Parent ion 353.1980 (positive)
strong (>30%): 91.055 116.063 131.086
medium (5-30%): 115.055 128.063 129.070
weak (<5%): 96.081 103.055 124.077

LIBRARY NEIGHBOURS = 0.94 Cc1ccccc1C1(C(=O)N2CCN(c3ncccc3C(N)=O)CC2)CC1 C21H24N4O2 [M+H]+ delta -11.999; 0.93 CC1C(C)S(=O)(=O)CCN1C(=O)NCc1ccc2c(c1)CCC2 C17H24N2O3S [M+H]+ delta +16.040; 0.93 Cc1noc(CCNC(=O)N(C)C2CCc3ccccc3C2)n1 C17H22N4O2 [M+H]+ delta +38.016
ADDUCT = [M+H]+
FORMULA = C20H24N4O2
PRECURSOR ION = C20H25N4O2+
GROUPS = lactam, tertiary amine, benzene ring
SMILES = Cc1noc(C2CC(=O)N(C3CN(Cc4cccc5c4CCC5)C3)C2)n1
NAME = 1-{1-[(2,3-dihydro-1H-inden-4-yl)methyl]azetidin-3-yl}-4-(3-methyl-1,2,4-oxadiazol-5-yl)pyrrolidin-2-one
INSTRUMENT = Bruker timsTOF Pro 2
COLLISION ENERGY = 60 eV
CCS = 189.9
